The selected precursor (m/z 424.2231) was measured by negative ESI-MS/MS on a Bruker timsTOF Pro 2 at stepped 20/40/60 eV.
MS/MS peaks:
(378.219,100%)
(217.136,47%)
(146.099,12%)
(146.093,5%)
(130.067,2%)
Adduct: [M+HCOO]-
Formula: C23H29N3O2
Precursor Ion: C24H30N3O4-
Fragments: 378.219 C23H28N3O2-; 217.136 C13H17N2O-; 146.099 C10H12N-
Groups: amide, aniline nitrogen, benzene ring
Smiles: C(CN1c2ccccc2CCC1C)C(=O)NCc1ccc(C(=O)NCC)cc1
